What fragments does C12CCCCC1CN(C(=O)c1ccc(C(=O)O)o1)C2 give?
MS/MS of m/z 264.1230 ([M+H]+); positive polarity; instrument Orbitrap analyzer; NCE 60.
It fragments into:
mz_values = [55.054, 67.054, 81.070, 95.012, 109.101, 139.002]
intensity_values = [0.06, 0.26, 0.05, 0.13, 0.03, 1.00]
assignment = ["C4H7+", "C5H7+", "C6H9+", "C5H3O2+", "C8H13+", "C6H3O4+"]
